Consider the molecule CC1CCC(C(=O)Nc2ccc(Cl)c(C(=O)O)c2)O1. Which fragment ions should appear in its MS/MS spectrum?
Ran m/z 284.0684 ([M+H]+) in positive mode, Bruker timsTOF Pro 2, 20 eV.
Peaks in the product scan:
S (> 30 %) at m/z 85.0660 [C5H9O+].
M (5–30 %) at m/z 284.0693 [C13H15ClNO4+], 266.0577 [C13H13ClNO3+], 248.0489 [C13H11ClNO2+], 172.0164 [C7H7ClNO2+].
W (≤ 5 %) at m/z 197.9983, 67.0547 [C5H7+].
